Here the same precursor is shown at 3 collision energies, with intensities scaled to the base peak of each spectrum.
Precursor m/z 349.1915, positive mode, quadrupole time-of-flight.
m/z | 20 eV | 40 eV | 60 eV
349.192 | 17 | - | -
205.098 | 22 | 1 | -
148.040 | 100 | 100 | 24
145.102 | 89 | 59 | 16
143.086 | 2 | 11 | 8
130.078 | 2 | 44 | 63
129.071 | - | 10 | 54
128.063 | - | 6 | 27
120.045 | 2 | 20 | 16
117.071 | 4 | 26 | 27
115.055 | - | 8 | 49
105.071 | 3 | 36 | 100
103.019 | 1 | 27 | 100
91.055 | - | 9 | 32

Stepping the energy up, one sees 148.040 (C8H6NO2+) lose its lead to 105.071 (C8H9+).
1. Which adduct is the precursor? [M+H]+
2. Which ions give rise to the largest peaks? 205.098 C11H13N2O2+, 148.040 C8H6NO2+, 145.102 C11H13+, 143.086 C11H11+, 130.078 C10H10+, 129.071 C10H9+, 128.063 C10H8+, 120.045 C7H6NO+
3. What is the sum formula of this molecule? C22H24N2O2
4. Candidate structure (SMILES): Cc1ccccc1C1CC(N(C(=O)c2ccc(C(N)=O)cc2)C2CC2)C1
